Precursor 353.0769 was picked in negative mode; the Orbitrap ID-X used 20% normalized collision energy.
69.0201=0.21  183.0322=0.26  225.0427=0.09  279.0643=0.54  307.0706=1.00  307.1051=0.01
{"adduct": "[M+HCOO]-", "neutral_mass": "308.0789", "candidate_formulas": "C12H13ClN6O2 (-0.5 ppm), C18H13FN2S (+1.1 ppm), C14H16ClF3O2 (-1.3 ppm), C11H21N2O2PS2 (+1.6 ppm), C15H11F3N2O2 (+4.7 ppm); 34 CHNOPSFCl formulas within 5 ppm", "formula": "C12H13ClN6O2", "groups": "amide; benzene ring; aryl chloride", "smiles": "CNC(=O)c1cc(NC(=O)CCn2cnnn2)ccc1Cl"}
